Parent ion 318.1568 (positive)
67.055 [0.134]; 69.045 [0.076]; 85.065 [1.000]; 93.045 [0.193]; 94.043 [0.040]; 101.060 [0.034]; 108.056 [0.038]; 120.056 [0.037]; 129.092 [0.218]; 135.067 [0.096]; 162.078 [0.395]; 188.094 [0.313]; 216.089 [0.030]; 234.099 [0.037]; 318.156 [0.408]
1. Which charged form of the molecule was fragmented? [M+H]+
2. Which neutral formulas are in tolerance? C12H20FN5O4 (-1.3 ppm), C15H19N5O3 (+2.3 ppm), C11H23F3N3O2P (+4.8 ppm), C14H23NO7 (+6.5 ppm), C10H17F2N9O (-9.1 ppm); 31 CHNOPSFCl formulas within 10 ppm
3. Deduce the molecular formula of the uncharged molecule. C15H19N5O3
4. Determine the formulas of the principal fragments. 188.094 C9H10N5+; 162.078 C7H8N5+; 85.065 C5H9O+
5. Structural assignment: C(C)(OCC1CCCO1)C(=O)Nc1cncnc1-n1cccn1
6. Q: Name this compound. 2-[(oxolan-2-yl)methoxy]-N-[4-(1H-pyrazol-1-yl)pyrimidin-5-yl]propanamide
7. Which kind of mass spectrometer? Bruker timsTOF Pro 2
8. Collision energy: stepped 20/40/60 eV
9. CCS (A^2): 173.4
